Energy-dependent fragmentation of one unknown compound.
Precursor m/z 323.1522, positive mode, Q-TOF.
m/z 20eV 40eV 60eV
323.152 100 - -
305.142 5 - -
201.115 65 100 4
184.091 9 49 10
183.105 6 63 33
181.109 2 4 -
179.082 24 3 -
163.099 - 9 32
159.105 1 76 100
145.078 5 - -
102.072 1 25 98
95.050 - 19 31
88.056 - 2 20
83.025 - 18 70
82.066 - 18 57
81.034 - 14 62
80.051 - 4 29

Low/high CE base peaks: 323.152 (C15H20FN4O3+) / 159.105 (C6H12FN4+).
Ion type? [M+H]+. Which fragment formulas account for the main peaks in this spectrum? 201.115 C8H14FN4O+, 183.105 C8H12FN4+, 179.082 C9H11N2O2+, 159.105 C6H12FN4+, 102.072 C5H9FN+, 95.050 C6H7O+, 88.056 C4H7FN+, 82.066 C5H8N+. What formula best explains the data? C15H19FN4O3. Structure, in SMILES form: Cc1nnc(N2CC(F)CC2CNC(=O)CCc2ccoc2)o1. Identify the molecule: N-{[(2S,4S)-4-fluoro-1-(5-methyl-1,3,4-oxadiazol-2-yl)pyrrolidin-2-yl]methyl}-3-(furan-3-yl)propanamide.
